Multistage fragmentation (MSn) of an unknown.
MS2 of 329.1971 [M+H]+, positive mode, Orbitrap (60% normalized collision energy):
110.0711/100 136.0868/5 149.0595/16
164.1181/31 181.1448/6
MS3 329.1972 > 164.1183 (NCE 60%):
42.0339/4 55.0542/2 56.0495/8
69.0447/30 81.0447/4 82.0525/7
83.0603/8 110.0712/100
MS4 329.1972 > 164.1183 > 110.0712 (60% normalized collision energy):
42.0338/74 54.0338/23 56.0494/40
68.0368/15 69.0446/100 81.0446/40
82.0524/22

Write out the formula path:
C18H25N4O2+ -(C9H11NO2)-> C9H14N3+ -(C4H6)-> C5H8N3+
FORMULA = C18H24N4O2
SMILES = CCc1ccc(O)c(C(=O)NC2CCN(c3nccn3C)CC2)c1
